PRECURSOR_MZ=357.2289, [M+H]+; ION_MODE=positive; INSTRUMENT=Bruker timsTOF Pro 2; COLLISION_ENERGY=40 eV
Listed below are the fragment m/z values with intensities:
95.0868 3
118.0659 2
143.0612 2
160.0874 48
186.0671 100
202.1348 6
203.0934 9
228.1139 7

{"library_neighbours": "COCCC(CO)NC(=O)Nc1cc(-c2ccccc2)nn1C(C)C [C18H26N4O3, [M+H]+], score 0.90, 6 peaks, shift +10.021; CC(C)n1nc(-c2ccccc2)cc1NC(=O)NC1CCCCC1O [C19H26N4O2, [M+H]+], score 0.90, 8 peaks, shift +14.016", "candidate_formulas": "C20H28N4O2 (+1.1 ppm), C18H33N2O3P (-3.5 ppm), C12H33ClN8S (-5.9 ppm), C15H34FN2O4P (-6.7 ppm); 34 CHNOPSFCl formulas within 10 ppm", "formula": "C20H28N4O2", "smiles": "CC(C)n1nc(-c2ccccc2)cc1NC(=O)NC1CCC(CO)CC1", "name": "3-[3-phenyl-1-(propan-2-yl)-1H-pyrazol-5-yl]-1-[(1s,4s)-4-(hydroxymethyl)cyclohexyl]urea"}
